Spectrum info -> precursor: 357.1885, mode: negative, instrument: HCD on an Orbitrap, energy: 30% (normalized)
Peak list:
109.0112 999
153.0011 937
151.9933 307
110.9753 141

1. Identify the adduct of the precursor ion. [M-H]-
2. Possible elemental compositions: C17H30F4OS (+1.2 ppm), C22H30O2S (-2.4 ppm), C22H27FO3 (+3.8 ppm); 22 CHNOPSFCl formulas within 5 ppm
3. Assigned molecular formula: C22H30O2S
4. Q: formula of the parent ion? C22H29O2S-
5. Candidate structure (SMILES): CC(C)=CCCC(C)=CCCC(C)=CCSc1ccccc1C(=O)O
6. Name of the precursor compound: Salirasib
